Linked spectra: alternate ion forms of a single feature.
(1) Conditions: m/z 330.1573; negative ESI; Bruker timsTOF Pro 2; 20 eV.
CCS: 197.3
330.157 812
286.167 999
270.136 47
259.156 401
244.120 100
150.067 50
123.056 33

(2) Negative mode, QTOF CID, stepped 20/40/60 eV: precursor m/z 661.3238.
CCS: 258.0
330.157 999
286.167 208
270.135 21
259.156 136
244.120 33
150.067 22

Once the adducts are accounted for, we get 331.1646 from 330.1573 as [M-H]-, 331.1655 from 661.3238 as [2M-H]-.
1. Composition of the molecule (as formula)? C16H21N5O3
2. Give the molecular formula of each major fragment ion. from the [2M-H]- precursor, 330.157 C16H20N5O3-; 286.167 C15H20N5O-; 244.120 C12H14N5O-
3. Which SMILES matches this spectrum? CC(C)(C(=O)O)n1cc(NC(=O)c2ccnn2C2CCCC2)cn1
